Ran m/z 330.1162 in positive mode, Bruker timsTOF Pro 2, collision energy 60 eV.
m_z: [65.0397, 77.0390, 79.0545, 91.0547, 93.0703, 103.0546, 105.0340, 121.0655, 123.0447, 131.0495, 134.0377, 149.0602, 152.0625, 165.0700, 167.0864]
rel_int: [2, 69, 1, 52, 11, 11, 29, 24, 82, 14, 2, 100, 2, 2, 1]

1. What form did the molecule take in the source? [M+H]+
2. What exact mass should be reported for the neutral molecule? 329.1086
3. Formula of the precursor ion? C18H20NO3S+
4. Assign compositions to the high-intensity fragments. 149.0602 C9H9O2+, 131.0495 C9H7O+, 123.0447 C7H7O2+, 121.0655 C8H9O+, 105.0340 C7H5O+, 93.0703 C7H9+, 91.0547 C7H7+, 77.0390 C6H5+
5. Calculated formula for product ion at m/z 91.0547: C7H7+
6. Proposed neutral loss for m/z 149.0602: C9H11NOS
7. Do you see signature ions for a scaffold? 91.0547 = benzyl/tropylium, 77.0390 = phenyl
8. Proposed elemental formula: C18H19NO3S
9. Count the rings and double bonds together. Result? 10
10. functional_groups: amide, thioether, benzene ring
11. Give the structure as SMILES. S(CC(=O)NCc1ccc2c(c1)OCCO2)Cc1ccccc1
12. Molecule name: 2-(benzylsulfanyl)-N-[(2,3-dihydro-1,4-benzodioxin-6-yl)methyl]acetamide
